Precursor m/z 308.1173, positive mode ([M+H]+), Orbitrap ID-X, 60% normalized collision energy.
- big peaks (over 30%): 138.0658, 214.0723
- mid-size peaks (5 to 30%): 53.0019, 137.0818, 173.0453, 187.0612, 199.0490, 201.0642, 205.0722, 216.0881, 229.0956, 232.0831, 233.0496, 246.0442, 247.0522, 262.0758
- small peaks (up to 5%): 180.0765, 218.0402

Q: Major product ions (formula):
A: 262.0758 C11H12N5OS+, 232.0831 C10H10N5O2+, 214.0723 C10H8N5O+, 138.0658 C6H8N3O+, 53.0019 C3HO+
Q: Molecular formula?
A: C13H17N5O2S
Q: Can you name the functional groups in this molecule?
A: ester, aniline nitrogen, thioether, pyrazole, pyrimidine
Q: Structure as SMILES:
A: CCOC(=O)c1cnc(SC)nc1Nc1cc(C)nn1C
